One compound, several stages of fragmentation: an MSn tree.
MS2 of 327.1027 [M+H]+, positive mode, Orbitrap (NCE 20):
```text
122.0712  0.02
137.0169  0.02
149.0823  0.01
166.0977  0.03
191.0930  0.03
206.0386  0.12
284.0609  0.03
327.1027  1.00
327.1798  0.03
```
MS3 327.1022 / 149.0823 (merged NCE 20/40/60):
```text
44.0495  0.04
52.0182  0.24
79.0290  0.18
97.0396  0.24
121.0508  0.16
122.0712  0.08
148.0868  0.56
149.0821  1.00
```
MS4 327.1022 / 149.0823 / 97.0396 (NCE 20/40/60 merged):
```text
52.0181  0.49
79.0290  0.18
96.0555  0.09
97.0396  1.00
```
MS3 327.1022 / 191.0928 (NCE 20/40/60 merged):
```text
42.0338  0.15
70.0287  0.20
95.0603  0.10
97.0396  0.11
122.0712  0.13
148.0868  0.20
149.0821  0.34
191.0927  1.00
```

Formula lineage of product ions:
C15H15N6OS+, minus C8H6N2OS gives C7H9N4+
C15H15N6OS+, minus C6H4N2S gives C9H11N4O+
formula: C15H14N6OS
smiles: O=C(c1nc2cnccc2s1)N1CCN(c2cnccn2)CC1
